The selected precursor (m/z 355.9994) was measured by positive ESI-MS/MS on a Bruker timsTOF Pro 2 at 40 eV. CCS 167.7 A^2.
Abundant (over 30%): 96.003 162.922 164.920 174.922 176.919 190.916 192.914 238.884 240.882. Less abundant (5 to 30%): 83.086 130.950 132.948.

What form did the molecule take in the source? [M+H]+
Elemental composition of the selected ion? C11H19BrNO3S2+
Best-fit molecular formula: C11H18BrNO3S2
What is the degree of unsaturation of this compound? 3
Give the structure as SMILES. Cc1cc(S(=O)(=O)NC(CO)C(C)(C)C)sc1Br
What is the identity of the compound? 5-bromo-N-[(2S)-1-hydroxy-3,3-dimethylbutan-2-yl]-4-methylthiophene-2-sulfonamide
